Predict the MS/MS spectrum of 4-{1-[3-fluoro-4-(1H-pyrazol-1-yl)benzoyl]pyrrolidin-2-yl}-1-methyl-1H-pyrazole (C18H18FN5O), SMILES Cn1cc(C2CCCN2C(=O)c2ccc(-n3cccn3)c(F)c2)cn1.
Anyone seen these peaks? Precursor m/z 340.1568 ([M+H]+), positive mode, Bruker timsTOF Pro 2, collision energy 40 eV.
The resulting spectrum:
134.0411 3 C8H5FN+
135.0922 6 C8H11N2+
161.0514 10 C9H6FN2+
189.0463 100 C10H6FN2O+
